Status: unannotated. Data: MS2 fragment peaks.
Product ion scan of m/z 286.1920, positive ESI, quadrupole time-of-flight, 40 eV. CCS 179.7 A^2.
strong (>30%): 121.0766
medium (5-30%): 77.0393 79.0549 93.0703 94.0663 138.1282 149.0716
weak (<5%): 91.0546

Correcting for [M+H]+, the parent compound comes out at 286.1920 - 1.0073 = 285.1847 Da.
The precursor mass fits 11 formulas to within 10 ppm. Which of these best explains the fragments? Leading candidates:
C14H24FN3O2 -1.9 ppm, 95%
C17H23N3O +2.1 ppm, 100%
C15H28NO2P -3.7 ppm, 100%
C10H20FN9 +7.6 ppm, 100%
C17H23N3O and C10H20FN9 tie on the fragments. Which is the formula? C17H23N3O (+2.1 ppm, RDBE 8).
Taking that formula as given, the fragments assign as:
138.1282 C9H16N+, loss of C8H8N2O
121.0766 C7H9N2+, loss of C10H15NO
94.0663 C6H8N+, loss of C11H16N2O
93.0703 C7H9+, loss of C10H15N3O
79.0549 C6H7+, loss of C11H17N3O
The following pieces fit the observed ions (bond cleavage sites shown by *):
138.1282 *NCC1CC2C=CC1CC2
121.0766 *C1CCc2cn[nH]c2C1
93.0703 *CC1C=CC(*)CC1
79.0549 *C1C=CC(*)CC1
Spectrum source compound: O=C(NCC1CC2C=CC1CC2)C1CCc2cn[nH]c2C1, C17H23N3O.
